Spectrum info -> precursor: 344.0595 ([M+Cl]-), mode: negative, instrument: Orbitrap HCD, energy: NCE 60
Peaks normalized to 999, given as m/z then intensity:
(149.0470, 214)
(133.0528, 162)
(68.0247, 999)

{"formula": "C12H15N5O3S", "smiles": "c1ncnn1CCNS(=O)(=O)c1ccc(NC(C)=O)cc1"}
